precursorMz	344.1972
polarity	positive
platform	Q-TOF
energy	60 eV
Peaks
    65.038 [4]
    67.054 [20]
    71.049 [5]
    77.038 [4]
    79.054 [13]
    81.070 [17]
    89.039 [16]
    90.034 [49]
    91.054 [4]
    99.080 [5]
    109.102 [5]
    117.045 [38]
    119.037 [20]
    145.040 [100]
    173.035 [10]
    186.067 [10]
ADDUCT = [M+H]+
FORMULA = C19H25N3O3
SMILES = CCC1(CC)C(OC)CC1N(C)C(=O)c1n[nH]c2ccccc2c1=O
